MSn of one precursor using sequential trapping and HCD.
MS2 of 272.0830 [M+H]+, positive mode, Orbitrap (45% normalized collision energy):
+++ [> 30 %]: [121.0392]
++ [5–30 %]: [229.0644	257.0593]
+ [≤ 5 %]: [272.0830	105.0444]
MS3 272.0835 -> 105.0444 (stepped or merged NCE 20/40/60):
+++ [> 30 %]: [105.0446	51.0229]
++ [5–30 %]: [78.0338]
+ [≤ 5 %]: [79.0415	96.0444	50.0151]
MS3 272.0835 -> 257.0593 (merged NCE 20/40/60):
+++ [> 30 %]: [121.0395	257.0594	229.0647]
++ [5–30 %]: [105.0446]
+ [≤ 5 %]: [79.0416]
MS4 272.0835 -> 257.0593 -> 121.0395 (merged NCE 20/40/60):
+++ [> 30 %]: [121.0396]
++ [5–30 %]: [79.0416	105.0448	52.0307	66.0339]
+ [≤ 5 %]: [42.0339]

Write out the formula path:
C14H11FN3O2+ -(CH3)-> C13H8FN3O2+
Q: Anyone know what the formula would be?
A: C14H10FN3O2
Q: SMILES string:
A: COc1cccc(-c2nc(-c3ccncc3)no2)c1F
